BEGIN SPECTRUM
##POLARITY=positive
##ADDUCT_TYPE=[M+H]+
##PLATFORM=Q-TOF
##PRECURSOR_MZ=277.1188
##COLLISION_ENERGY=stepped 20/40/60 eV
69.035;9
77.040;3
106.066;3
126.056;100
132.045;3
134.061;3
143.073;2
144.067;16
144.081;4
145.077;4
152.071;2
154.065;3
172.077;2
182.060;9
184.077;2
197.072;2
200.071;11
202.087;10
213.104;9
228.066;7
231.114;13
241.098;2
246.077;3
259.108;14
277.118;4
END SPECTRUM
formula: C14H16N2O4
groups: carboxylic acid, amide, benzene ring
smiles: CNC(=O)C1(C(=O)Nc2cccc(CC(=O)O)c2)CC1
name: 2-{3-[1-(methylcarbamoyl)cyclopropaneamido]phenyl}acetic acid
